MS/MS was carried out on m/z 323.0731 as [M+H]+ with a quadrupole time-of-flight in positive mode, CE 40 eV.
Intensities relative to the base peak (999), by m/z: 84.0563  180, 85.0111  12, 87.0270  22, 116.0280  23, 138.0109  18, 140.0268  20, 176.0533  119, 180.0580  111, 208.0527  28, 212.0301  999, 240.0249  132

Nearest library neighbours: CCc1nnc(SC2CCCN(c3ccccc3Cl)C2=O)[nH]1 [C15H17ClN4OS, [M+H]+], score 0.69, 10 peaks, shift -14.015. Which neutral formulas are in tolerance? C6H17Cl2FN8S (+0.1 ppm), C14H15ClN4OS (+1.0 ppm), C10H13F2N4O4P (+4.9 ppm), C11H19ClN4OS2 (-9.5 ppm); 93 CHNOPSFCl formulas within 10 ppm. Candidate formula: C14H15ClN4OS. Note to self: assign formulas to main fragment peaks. 240.0249 C11H11ClNOS+, 212.0301 C10H11ClNS+, 180.0580 C10H11ClN+, 176.0533 C10H10NS+, 84.0563 C3H6N3+. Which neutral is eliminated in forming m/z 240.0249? C3H5N3. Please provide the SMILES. Cn1cnnc1SC1CCCN(c2ccccc2Cl)C1=O.
